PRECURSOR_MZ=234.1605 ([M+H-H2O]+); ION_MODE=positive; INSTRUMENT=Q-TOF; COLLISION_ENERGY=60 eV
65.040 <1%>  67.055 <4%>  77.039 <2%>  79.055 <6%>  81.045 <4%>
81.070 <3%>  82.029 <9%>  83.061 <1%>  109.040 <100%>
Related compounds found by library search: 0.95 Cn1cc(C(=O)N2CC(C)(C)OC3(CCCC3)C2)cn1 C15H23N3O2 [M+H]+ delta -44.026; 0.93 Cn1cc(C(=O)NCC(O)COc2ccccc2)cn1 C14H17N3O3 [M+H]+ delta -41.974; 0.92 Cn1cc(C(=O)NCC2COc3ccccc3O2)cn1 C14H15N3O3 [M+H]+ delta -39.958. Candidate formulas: C13H21N3O2 (+1.6 ppm), C8H22ClN7 (+5.0 ppm), C12H26ClNO2 (-5.6 ppm); 5 CHNOPSFCl formulas within 10 ppm. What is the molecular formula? C13H21N3O2. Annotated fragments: 109.040 C5H5N2O+; 82.029 C4H4NO+; 81.045 C4H5N2+; 79.055 C6H7+; 67.055 C5H7+. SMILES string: Cn1cc(C(=O)NCC2(O)CCCCCC2)cn1.
